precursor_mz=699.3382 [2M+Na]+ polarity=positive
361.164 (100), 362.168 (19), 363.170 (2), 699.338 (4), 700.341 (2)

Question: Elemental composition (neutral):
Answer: C19H22N4O2
Question: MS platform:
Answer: Bruker timsTOF Pro 2
Question: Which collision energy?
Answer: 20 eV
Question: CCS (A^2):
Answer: 256.9
